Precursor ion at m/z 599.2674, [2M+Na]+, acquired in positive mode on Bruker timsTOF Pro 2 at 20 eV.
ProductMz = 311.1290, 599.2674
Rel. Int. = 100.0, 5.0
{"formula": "C15H17FN4O"}
